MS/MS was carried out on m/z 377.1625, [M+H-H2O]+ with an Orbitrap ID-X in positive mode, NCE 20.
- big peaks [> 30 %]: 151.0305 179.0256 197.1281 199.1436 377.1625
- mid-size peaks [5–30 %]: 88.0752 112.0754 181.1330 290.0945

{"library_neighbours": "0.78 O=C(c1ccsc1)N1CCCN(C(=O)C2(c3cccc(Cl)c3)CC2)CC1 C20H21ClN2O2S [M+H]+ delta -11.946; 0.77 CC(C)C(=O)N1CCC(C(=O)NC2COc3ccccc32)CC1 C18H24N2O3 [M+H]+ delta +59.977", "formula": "C20H27ClN2O4", "fragments": "199.1436 C10H19N2O2+, 197.1281 C10H17N2O2+, 179.0256 C10H8ClO+, 151.0305 C9H8Cl+, 112.0754 C6H10NO+", "smiles": "CCC(O)(C(=O)N1CCC(C(=O)N2CCOCC2)CC1)c1cccc(Cl)c1"}
